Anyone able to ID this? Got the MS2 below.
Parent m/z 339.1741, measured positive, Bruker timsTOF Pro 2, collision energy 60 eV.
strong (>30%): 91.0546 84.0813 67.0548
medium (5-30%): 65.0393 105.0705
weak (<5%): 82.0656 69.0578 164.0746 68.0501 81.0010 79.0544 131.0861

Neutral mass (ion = [M+H]+): 339.1741 - 1.0073 = 338.1668 Da.
42 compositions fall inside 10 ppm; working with C17H26N2O3S (+1.2 ppm; RDBE 6).
Peak-by-peak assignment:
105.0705 C8H9+, loss of C9H18N2O3S
91.0546 C7H7+, loss of C10H20N2O3S; benzyl/tropylium
84.0813 C5H10N+, loss of C12H17NO3S
82.0656 C5H8N+, loss of C12H19NO3S
67.0548 C5H7+, loss of C12H20N2O3S
65.0393 C5H5+, loss of C12H22N2O3S
The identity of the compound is CC(NC(=O)NCC1(S(C)(=O)=O)CCC1)C(C)c1ccccc1, formula C17H26N2O3S.
